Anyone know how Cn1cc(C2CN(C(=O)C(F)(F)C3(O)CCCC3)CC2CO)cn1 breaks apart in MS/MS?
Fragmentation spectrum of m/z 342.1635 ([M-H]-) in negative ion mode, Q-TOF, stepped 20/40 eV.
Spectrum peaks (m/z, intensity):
79.000	8
94.012	100
178.067	5
228.095	18
258.106	93
342.167	24
Ion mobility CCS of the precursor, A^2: 179.7
